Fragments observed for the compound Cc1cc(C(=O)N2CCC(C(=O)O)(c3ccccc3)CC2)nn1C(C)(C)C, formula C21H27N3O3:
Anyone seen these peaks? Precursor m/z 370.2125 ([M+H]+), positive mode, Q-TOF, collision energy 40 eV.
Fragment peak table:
  109.0399 <999> <C5H5N2O+>
  128.0622 <52> <C10H8+>
  138.0665 <521> <C6H8N3O+>
  143.0863 <287> <C11H11+>
  160.1128 <295> <C11H14N+>
  188.1075 <24> <C12H14NO+>
  206.1181 <270> <C12H16NO2+>
  268.1457 <249> <C16H18N3O+>
  314.1509 <60> <C17H20N3O3+>
